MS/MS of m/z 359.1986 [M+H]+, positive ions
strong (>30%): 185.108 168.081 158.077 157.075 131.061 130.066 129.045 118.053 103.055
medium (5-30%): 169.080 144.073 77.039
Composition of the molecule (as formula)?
C21H22N6
Identify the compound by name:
2-[3-({[3-(pyridin-3-yl)-1H-pyrazol-4-yl]methyl}amino)piperidin-1-yl]benzonitrile
Structure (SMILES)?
N#Cc1ccccc1N1CCCC(NCc2c[nH]nc2-c2cccnc2)C1
Instrument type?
Bruker timsTOF Pro 2
Which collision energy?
60 eV
Collision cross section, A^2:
183.9
